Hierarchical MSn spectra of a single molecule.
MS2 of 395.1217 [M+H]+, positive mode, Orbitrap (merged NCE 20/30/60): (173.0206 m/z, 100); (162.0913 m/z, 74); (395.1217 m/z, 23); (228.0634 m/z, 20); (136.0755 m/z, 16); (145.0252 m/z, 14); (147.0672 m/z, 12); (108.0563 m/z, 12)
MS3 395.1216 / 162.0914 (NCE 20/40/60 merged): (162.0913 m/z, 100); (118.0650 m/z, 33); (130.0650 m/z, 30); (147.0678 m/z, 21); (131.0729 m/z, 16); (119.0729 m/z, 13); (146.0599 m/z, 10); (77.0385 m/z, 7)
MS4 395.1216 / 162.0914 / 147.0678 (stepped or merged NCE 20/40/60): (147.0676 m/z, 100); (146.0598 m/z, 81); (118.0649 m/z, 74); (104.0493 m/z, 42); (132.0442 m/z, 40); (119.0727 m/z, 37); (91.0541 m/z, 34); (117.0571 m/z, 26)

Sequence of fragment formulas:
C19H18F3N2O4+, minus C9H6F3NO3 gives C10H12NO+, minus CH3 gives C9H9NO+
1. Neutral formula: C19H17F3N2O4
2. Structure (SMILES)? COc1ccc(N2CC(CNC(=O)c3cccc(C(F)(F)F)c3)OC2=O)cc1
